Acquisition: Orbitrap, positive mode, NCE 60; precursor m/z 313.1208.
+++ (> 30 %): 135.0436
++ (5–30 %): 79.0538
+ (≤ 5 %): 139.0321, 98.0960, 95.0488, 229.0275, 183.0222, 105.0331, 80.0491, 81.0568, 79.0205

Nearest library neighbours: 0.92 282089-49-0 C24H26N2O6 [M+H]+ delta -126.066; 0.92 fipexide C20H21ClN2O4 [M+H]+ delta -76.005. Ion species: [M+H]+. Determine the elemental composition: C14H20N2O4S. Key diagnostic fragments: 135.0436 = methylenedioxybenzyl or methoxybenzoyl. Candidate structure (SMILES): C1CCCCCN1S(=O)(=O)NCc1ccc2c(c1)OCO2.
